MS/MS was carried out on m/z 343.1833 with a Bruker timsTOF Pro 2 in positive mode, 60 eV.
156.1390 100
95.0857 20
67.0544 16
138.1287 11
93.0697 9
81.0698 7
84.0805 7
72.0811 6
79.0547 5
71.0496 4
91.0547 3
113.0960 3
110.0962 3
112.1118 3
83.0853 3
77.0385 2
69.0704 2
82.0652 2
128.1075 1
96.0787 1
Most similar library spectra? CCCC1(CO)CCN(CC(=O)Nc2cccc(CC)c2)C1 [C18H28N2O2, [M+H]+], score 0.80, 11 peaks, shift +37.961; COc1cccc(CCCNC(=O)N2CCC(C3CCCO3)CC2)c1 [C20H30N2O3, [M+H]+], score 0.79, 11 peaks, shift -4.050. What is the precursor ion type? [M+H]+. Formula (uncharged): C17H24F2N2O3. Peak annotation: 156.1390 C9H18NO+; 95.0857 C7H11+; 67.0544 C5H7+. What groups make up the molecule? amide, alcohol, tertiary amine, benzene ring, piperidine. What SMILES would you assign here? CC(C(=O)Nc1ccc(OC(F)F)cc1)N1CCCC(CCO)C1.
